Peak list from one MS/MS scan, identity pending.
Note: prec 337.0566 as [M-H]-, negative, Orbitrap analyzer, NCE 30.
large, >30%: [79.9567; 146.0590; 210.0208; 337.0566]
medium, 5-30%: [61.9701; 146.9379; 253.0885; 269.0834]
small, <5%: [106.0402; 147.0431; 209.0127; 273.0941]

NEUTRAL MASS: 338.0649
PRECURSOR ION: C14H11F2N4O2S-
FRAGMENTS: 209.0127 C7H5N4O2S-, 146.0590 C7H6N4-, 61.9701 NOS-
FORMULA: C14H12F2N4O2S
RDBE: 10
GROUPS: aniline nitrogen; sulfonamide; benzene ring; pyrazole; pyrimidine; aryl fluoride
SMILES: Cc1cc2ncc(NS(=O)(=O)Cc3cc(F)ccc3F)cn2n1
